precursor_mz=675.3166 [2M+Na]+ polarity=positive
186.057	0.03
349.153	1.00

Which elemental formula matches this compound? C19H22N2O3. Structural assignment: O=C(Cn1ccc2ccccc2c1=O)N1CCC2(CCCOC2)C1. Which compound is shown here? 2-(2-{7-oxa-2-azaspiro[4.5]decan-2-yl}-2-oxoethyl)-1,2-dihydroisoquinolin-1-one. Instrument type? Bruker timsTOF Pro 2. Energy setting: 60 eV. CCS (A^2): 248.9.
